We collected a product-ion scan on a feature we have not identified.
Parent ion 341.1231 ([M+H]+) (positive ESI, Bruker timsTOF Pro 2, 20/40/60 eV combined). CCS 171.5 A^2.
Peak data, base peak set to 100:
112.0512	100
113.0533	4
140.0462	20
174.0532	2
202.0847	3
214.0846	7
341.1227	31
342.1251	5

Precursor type [M+H]+; M(neutral) = 341.1231 - 1.0073 = 340.1158 Da.
Mass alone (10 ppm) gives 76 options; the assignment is C15H15F3N4O2, error +3.3 ppm, RDBE 9.
Fragment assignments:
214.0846 C11H11F3N+, loss of C4H5N3O2
140.0462 C5H6N3O2+, loss of C10H10F3N
Fragment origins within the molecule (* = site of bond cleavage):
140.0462 *C(=O)Cn1ncn(C)c1=O
The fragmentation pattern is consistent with O=C(Cn1ncn(C)c1=O)N1CCCc2c1cccc2C(F)(F)F, formula C15H15F3N4O2.
